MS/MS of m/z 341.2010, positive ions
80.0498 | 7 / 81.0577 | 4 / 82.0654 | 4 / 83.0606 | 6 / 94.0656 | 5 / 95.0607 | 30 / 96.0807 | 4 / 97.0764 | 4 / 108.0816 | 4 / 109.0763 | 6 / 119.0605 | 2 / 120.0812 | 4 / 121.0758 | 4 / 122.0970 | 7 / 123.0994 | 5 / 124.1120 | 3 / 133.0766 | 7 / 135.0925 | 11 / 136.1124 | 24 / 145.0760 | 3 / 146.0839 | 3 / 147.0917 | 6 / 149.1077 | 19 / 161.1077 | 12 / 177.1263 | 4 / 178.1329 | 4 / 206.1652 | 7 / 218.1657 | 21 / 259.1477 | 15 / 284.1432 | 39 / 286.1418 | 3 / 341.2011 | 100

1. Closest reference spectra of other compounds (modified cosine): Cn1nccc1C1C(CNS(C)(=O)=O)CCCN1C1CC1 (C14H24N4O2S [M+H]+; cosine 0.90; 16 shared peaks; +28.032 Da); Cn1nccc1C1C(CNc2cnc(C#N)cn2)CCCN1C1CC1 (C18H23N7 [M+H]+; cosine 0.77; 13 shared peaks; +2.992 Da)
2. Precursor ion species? [M+H]+
3. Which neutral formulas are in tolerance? C24H24N2 (-0.7 ppm), C16H28N4O2S (+1.3 ppm), C18H29ClN2O2 (+5.8 ppm); 33 CHNOPSFCl formulas within 10 ppm
4. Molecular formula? C16H28N4O2S
5. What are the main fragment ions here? 284.1432 C13H22N3O2S+, 136.1124 C9H14N+, 95.0607 C5H7N2+
6. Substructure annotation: tertiary amine, sulfonamide, piperidine, pyrazole
7. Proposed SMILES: CCCS(=O)(=O)NCC1CCCN(C2CC2)C1c1ccnn1C
8. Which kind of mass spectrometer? Bruker timsTOF Pro 2
9. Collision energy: 20/40/60 eV combined
10. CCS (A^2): 177.6
